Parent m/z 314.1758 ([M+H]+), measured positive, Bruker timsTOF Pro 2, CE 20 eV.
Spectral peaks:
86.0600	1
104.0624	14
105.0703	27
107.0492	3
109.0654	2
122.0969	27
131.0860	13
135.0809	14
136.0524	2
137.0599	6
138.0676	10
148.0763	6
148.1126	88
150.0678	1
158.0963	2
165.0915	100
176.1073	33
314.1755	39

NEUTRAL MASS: 313.1678
FORMULA: C19H23NO3
GROUPS: amide; methoxy; benzene ring
SMILES: O(C)c1cc(C)ccc1OC(C)C(=O)NCCc1ccccc1
